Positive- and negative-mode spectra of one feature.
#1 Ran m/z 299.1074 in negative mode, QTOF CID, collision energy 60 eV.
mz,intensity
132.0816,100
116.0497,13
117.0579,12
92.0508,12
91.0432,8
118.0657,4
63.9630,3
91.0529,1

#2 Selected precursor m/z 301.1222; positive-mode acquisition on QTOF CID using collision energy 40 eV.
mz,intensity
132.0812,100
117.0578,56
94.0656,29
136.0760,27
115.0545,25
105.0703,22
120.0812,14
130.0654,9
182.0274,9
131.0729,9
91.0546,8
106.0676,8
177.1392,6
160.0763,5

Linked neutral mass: 300.1147 from 299.1074 as [M-H]-; 300.1149 from 301.1222 as [M+H]+
Based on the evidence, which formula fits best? C13H20N2O4S. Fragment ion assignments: from the [M-H]- precursor, 132.0816 C9H10N-, 118.0657 C8H8N-, 116.0497 C8H6N-, 92.0508 C6H6N-, 91.0432 C6H5N-. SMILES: CCN(C)S(=O)(=O)Nc1ccc(C(C)CC(=O)O)cc1.
